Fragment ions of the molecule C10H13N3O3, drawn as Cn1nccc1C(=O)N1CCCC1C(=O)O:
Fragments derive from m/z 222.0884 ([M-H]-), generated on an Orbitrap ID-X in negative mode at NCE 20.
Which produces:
96.045 (100.0%) [C5H6NO-], 222.088 (81.2%) [C10H12N3O3-], 81.045 (51.6%) [C4H5N2-], 178.098 (27.0%) [C9H12N3O-], 54.034 (7.5%) [C3H4N-], 150.067 (5.3%) [C7H8N3O-], 67.030 (4.2%) [C3H3N2-], 176.082 (3.5%) [C9H10N3O-], 125.035 (2.8%)
